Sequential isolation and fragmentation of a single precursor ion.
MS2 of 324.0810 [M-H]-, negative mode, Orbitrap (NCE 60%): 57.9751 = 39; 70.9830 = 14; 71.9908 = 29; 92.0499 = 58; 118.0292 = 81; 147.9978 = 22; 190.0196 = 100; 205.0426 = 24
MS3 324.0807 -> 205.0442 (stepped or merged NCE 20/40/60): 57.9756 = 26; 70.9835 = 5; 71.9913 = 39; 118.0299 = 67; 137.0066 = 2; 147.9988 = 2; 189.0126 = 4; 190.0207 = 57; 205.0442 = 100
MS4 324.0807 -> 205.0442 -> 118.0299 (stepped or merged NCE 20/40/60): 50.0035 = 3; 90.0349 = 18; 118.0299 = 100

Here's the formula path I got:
C17H14N3O2S- -(C7H5NO)-> C10H9N2OS- -(C3H5NS)-> C7H4NO-
FORMULA: C17H15N3O2S
SMILES: COc1ccc(-c2csc(NC(=O)Nc3ccccc3)n2)cc1
